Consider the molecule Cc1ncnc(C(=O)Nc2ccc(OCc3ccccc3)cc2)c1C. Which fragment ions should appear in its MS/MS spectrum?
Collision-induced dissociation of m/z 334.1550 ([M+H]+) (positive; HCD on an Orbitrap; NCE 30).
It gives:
Mz <- c(91.0540, 107.0602, 108.0681, 136.0629, 137.0705, 155.0852, 316.1442, 334.1550)
height <- c(0.64, 0.13, 0.03, 0.05, 0.03, 0.07, 1.00, 0.14)
